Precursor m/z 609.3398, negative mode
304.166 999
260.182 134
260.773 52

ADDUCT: [2M-H]-
FORMULA: C16H23N3O3
INSTRUMENT: Bruker timsTOF Pro 2
COLLISION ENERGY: 20/40/60 eV combined
